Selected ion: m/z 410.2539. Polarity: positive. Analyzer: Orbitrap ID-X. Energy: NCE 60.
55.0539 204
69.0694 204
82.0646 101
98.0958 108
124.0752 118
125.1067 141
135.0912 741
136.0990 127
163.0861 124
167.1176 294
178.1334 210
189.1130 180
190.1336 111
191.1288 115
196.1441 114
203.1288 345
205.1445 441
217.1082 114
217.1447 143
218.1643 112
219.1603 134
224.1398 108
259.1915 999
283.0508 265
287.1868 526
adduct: [M+H]+
candidate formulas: C18H32ClN9 (-0.7 ppm), C19H36FNO7 (-2.3 ppm), C23H31N5O2 (-2.8 ppm), C15H33ClFN9O (-3.5 ppm), C15H32FN7O5 (+4.2 ppm); 19 CHNOPSFCl formulas within 5 ppm
formula: C23H31N5O2
groups: amide; methoxy; benzene ring; piperidine; pyrimidine
smiles: COc1ccccc1NC(=O)C1CCN(c2cnc(N3CCCCCC3)nc2)CC1
name: 1-[2-(AZEPAN-1-YL)PYRIMIDIN-5-YL]-N-(2-METHOXYPHENYL)PIPERIDINE-4-CARBOXAMIDE
